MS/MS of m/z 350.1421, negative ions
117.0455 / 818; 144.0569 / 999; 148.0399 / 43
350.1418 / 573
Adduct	[M-H]-
Candidate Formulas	C19H18FN5O (-0.5 ppm), C17H23FN3O2P (-5.2 ppm), C11H22F5N5S (-6.4 ppm); 50 CHNOPSFCl formulas within 10 ppm
Formula	C19H18FN5O
Smiles	O=C(Nc1c(F)cccc1N1CCCC1)c1ncn(-c2ccccc2)n1
Instrument	Bruker timsTOF Pro 2
Collision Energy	20 eV
Ccs	190.5
